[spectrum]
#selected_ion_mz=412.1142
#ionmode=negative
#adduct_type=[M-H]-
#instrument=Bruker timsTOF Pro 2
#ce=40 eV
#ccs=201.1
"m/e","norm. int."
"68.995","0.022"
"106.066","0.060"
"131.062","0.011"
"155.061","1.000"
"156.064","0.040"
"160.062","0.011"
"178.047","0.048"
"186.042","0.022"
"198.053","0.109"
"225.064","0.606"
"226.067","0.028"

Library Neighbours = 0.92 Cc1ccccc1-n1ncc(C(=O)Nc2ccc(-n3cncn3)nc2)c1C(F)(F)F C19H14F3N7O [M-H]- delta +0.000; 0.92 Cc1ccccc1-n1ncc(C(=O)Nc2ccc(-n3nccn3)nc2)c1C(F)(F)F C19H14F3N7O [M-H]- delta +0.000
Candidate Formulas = C19H14F3N7O (+0.7 ppm), C16H23F4N3OS2 (-0.9 ppm), C11H22ClFN9O3P (-9.9 ppm); 184 CHNOPSFCl formulas within 10 ppm
Formula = C19H14F3N7O
Fragments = 225.064 C11H8F3N2-; 155.061 C10H7N2-
Smiles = Cc1cccc(-n2ncc(C(=O)Nc3ccc(-n4nccn4)nc3)c2C(F)(F)F)c1
Name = 1-(3-methylphenyl)-N-[6-(2H-1,2,3-triazol-2-yl)pyridin-3-yl]-5-(trifluoromethyl)-1H-pyrazole-4-carboxamide
